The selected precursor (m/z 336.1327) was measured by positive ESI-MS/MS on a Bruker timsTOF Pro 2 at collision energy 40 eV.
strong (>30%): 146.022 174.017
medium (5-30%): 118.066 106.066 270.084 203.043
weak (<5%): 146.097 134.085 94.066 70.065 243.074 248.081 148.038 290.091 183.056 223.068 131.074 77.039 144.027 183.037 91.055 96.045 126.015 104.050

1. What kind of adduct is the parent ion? [M+H]+
2. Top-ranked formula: C17H16F3N3O
3. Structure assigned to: N-phenyl-1-[3-(trifluoromethyl)pyridine-2-carbonyl]pyrrolidin-3-amine
4. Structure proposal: O=C(c1ncccc1C(F)(F)F)N1CCC(Nc2ccccc2)C1
